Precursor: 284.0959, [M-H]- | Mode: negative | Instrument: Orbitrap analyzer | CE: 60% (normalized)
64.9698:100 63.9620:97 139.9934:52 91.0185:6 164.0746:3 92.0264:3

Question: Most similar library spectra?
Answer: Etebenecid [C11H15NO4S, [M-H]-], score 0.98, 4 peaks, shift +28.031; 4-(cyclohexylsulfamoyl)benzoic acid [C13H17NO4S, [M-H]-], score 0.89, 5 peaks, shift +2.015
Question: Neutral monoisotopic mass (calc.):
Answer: 285.1035
Question: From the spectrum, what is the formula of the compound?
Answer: C13H19NO4S
Question: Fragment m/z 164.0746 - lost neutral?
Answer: C7H4O2
Question: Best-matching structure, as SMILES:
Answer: CCCN(CCC)S(=O)(=O)c1ccc(C(=O)O)cc1
Question: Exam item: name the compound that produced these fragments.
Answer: probenecid
